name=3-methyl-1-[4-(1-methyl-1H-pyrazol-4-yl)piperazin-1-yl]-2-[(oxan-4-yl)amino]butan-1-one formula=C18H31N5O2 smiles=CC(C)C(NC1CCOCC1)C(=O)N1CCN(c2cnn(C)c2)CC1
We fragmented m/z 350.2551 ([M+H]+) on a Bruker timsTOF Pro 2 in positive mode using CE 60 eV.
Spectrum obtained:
strong (>30%): 112.1129 156.1389
medium (5-30%): 84.0813 72.0815 124.0879 86.0973 167.1305 85.0655
Collision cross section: 193.1
